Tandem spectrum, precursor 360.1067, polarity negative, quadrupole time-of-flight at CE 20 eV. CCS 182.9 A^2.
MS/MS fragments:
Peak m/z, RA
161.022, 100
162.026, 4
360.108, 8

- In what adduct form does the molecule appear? [M-H]-
- Which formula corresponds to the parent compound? C16H18F3NO5
- For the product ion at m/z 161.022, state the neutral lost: C9H13NO4
- What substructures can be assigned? carboxylic acid, amide, benzene ring, trifluoromethyl
- Assigned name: 2-[N-(oxan-4-yl)-2-[3-(trifluoromethyl)phenoxy]acetamido]acetic acid
- Write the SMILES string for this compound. O=C(O)CN(C(=O)COc1cccc(C(F)(F)F)c1)C1CCOCC1
